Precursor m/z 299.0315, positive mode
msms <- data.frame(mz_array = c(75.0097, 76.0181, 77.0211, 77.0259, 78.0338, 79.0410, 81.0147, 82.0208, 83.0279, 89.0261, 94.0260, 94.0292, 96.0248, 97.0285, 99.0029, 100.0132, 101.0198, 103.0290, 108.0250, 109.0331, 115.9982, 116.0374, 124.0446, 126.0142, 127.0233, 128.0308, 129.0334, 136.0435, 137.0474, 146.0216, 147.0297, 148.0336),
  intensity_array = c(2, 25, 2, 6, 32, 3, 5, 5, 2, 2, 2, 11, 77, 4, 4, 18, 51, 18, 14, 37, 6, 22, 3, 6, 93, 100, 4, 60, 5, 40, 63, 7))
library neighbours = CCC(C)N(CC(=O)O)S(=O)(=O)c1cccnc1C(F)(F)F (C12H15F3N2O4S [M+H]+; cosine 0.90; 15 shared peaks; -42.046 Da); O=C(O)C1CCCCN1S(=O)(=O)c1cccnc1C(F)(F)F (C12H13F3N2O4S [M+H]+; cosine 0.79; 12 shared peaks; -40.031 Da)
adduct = [M+H]+
neutral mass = 298.0235
formula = C9H9F3N2O4S
precursor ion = C9H10F3N2O4S+
fragments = 146.0216 C6H3F3N+, 128.0308 C6H4F2N+, 126.0142 C6H2F2N+, 78.0338 C5H4N+, 77.0259 C5H3N+, 76.0181 C5H2N+
smiles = O=C(O)CCNS(=O)(=O)c1cccnc1C(F)(F)F
instrument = Bruker timsTOF Pro 2
collision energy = 60 eV
ccs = 151.8
